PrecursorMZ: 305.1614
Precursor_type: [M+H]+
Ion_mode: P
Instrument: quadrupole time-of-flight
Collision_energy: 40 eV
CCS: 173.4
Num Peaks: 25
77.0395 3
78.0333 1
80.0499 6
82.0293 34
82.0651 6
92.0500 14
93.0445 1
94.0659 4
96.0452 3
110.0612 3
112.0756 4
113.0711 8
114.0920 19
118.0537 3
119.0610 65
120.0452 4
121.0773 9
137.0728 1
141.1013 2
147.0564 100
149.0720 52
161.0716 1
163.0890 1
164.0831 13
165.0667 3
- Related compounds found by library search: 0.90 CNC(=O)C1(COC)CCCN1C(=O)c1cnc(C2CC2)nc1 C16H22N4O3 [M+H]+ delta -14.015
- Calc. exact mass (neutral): 304.1535
- Deduce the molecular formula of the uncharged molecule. C15H20N4O3
- Enter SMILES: COCC1(C(N)=O)CCCN1C(=O)c1cnc(C2CC2)nc1
